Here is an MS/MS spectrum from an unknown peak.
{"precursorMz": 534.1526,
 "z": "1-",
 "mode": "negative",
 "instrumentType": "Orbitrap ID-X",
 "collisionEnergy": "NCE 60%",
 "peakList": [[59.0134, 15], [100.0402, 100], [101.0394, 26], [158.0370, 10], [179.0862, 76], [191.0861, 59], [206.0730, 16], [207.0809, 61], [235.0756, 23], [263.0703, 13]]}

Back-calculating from [M+Cl]-, 534.1526 - 34.9694 yields a neutral mass of 499.1832 Da.
There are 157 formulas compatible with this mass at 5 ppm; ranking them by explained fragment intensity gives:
C25H24F3N5O3 +0.1 ppm, 100%
C27H30FNO5S +0.7 ppm, 100%
C26H28F2N3O3P -0.9 ppm, 100%
C27H28ClF2N3O2 -1.2 ppm, 100%
C26H29NO9 -2.1 ppm, 100%
Equal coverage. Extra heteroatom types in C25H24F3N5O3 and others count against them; C26H29NO9 stands (-2.1 ppm, RDBE 13).
Identify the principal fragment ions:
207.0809 C15H11O-, loss of C11H18ClNO8
191.0861 C15H11-, loss of C11H18ClNO9
179.0862 C14H11-, loss of C12H18ClNO9
101.0394 C8H5-, loss of C18H24ClNO9
100.0402 C4H6NO2-, loss of C22H23ClO7
Which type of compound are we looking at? Carbohydrates and carbohydrate conjugates
Candidate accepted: COCC1OC(OC2OC(=O)C(C(O)c3ccccc3)=C2c2ccccc2)C(NC(C)=O)C(O)C1O, C26H29NO9.
